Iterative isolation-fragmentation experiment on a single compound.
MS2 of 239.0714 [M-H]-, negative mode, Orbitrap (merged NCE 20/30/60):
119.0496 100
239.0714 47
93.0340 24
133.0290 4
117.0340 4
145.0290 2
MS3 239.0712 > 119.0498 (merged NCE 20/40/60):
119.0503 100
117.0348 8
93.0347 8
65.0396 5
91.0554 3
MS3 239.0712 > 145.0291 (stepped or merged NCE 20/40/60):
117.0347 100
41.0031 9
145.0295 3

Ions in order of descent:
C15H11O3- -(C7H4O2)-> C8H7O-
C15H11O3- -(C6H6O)-> C9H5O2-
{"formula": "C15H12O3", "name": "2-hydroxyflavanone", "smiles": "O=C1CC(O)(c2ccccc2)Oc2ccccc21"}
